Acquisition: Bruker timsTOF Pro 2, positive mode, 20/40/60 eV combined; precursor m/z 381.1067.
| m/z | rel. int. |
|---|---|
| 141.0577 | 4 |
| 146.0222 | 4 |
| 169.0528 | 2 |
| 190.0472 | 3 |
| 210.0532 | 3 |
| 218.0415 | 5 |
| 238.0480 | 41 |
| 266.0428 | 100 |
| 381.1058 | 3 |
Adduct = [M+H]+
Formula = C18H15F3N2O4
Precursor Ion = C18H16F3N2O4+
Fragments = 266.0428 C13H7F3NO2+; 238.0480 C12H7F3NO+; 218.0415 C12H6F2NO+; 146.0222 C6H3F3N+
Smiles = O=C(O)C1CCCN1C(=O)c1ccc(Oc2ccc(C(F)(F)F)cn2)cc1
Name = (2R)-1-(4-{[5-(trifluoromethyl)pyridin-2-yl]oxy}benzoyl)pyrrolidine-2-carboxylic acid
